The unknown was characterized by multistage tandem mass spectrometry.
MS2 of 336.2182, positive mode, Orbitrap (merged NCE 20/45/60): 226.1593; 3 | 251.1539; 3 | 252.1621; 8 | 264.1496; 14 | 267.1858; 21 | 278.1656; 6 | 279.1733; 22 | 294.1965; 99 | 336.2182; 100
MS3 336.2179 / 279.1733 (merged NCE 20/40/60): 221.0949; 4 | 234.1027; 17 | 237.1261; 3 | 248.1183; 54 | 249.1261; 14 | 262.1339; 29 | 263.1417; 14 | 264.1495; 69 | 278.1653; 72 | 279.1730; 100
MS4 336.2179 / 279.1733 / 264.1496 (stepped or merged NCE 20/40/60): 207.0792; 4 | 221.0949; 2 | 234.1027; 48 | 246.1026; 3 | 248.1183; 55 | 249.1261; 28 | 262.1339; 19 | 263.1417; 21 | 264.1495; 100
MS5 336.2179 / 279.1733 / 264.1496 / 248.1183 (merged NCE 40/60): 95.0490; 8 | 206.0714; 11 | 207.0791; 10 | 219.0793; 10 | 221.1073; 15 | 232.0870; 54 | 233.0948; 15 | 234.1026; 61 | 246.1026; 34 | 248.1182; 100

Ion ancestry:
C20H26N5+, minus C2H5N2 gives C18H21N3+, minus CH3 gives C17H18N3+, minus CH4 gives C16H14N3+
ADDUCT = [M+H]+
FORMULA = C20H25N5
SMILES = CC(C)(C)c1ccnc(-c2cc(C(C)(C)C)cc(C(N)=NC#N)n2)c1
